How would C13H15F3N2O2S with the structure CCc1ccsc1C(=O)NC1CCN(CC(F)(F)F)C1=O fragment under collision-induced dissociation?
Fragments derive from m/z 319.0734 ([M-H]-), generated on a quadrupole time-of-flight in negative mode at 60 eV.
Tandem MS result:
{147.018, 0.02} = C5H2F3N2-;
{111.028, 0.55} = C6H7S-;
{96.003, 0.26};
{85.011, 0.11};
{82.996, 1.00} = C4H3S-;
{69.988, 0.03}
